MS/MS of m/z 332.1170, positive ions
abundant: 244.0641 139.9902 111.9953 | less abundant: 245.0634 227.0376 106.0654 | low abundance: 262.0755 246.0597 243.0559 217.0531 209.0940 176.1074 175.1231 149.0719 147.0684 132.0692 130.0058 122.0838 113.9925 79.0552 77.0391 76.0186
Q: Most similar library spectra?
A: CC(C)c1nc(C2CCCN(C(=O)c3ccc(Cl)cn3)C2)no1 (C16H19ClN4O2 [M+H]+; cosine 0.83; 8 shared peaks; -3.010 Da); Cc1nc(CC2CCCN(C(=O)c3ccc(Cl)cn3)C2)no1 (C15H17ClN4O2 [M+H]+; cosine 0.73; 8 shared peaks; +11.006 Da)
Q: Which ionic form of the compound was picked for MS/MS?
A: [M+H]+
Q: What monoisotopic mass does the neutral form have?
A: 331.1088
Q: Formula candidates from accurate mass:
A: C15H17N5O2S (-1.7 ppm), C17H18ClN3O2 (+2.9 ppm), C11H20ClF2N3O4 (-4.0 ppm), C14H22ClN3O2S (-7.3 ppm); 57 CHNOPSFCl formulas within 10 ppm
Q: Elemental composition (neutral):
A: C17H18ClN3O2
Q: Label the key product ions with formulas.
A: 244.0641 C13H11ClN3+, 227.0376 C13H8ClN2+, 217.0531 C12H10ClN2+, 176.1074 C11H14NO+, 139.9902 C6H3ClNO+, 111.9953 C5H3ClN+, 106.0654 C7H8N+, 76.0186 C5H2N+
Q: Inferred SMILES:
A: CCCC(=O)Nc1cccc(NC(=O)c2ccc(Cl)cn2)c1C
Q: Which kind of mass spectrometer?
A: Bruker timsTOF Pro 2
Q: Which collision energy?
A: 40 eV
Q: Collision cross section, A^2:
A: 174.5
